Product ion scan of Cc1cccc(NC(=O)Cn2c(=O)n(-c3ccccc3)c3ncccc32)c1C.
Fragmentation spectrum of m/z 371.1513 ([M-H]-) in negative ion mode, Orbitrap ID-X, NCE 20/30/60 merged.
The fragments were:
strong (>30%): 194.0713 [C12H8N3-] 210.0662 [C12H8N3O-] 224.0819 [C13H10N3O-] 371.1500 [C22H19N4O2-]
medium (5-30%): 109.0764 196.0870 [C12H10N3-] 308.1220 327.1604 [C21H19N4-] 335.1312
weak (<5%): 41.9980 [CNO-] 93.0450 118.0404 [C6H4N3-] 159.0555 169.0762 198.1028 [C12H12N3-]
